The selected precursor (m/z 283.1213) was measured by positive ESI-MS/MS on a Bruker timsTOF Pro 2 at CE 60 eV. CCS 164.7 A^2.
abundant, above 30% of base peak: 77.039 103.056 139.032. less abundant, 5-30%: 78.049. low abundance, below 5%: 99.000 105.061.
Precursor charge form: [M+H]+. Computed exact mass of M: 282.1135. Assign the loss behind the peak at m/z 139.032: C6H12N2O2. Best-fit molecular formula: C14H19ClN2O2. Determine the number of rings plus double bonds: 6. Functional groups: amide; methoxy; tertiary amine; benzene ring; pyrrolidine; aryl chloride. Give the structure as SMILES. COC1CC(C(N)=O)N(Cc2ccc(C)c(Cl)c2)C1.
